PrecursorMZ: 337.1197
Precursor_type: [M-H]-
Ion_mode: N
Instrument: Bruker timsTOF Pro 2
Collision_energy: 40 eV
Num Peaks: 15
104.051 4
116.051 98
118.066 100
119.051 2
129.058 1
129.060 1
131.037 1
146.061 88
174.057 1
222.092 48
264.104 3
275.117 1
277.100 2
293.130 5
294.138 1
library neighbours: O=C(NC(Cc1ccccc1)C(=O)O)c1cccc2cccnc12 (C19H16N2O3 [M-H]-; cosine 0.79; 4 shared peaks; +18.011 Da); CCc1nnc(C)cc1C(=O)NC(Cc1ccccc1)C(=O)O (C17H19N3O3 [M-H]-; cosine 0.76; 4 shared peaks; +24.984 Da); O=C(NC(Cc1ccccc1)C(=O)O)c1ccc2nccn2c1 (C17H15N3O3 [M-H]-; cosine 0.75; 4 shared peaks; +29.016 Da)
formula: C19H18N2O4
fragments: 146.061 C9H8NO-; 118.066 C8H8N-; 116.051 C8H6N-
smiles: c1cc(C(=O)N2CCc3cc(C(=O)O)ccc32)ccc1CNC(C)=O
